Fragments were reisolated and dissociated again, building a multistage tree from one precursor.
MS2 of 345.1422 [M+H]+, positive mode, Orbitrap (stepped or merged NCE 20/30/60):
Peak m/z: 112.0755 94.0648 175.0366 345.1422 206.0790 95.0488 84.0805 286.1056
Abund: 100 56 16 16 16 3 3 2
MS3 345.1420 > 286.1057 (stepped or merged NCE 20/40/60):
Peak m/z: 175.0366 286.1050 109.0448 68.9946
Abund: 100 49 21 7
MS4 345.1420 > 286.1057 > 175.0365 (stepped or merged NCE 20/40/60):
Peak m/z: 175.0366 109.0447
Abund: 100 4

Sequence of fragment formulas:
C16H20F3N2O3+ -(C2H5NO)-> C14H15F3NO2+ -(C6H9NO)-> C8H6F3O+
Question: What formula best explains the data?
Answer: C16H19F3N2O3
Question: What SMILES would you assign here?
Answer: CN(Cc1ccc(OC(F)(F)F)cc1)C(=O)C1CC2OCCC2N1
